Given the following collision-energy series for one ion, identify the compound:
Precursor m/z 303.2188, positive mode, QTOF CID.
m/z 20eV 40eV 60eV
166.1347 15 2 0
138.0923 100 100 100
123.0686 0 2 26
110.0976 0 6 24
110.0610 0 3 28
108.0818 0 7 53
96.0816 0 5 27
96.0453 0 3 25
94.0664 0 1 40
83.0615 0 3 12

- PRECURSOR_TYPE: [M+H]+
- Annotated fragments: 166.1347 C9H16N3+, 138.0923 C8H12NO+, 110.0976 C7H12N+, 110.0610 C6H8NO+, 108.0818 C7H10N+, 96.0816 C6H10N+, 96.0453 C5H6NO+, 94.0664 C6H8N+
- From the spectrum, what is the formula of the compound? C17H26N4O
- Proposed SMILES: Cc1nc(C(C)C)oc1CN1CCCCC1c1ccnn1C
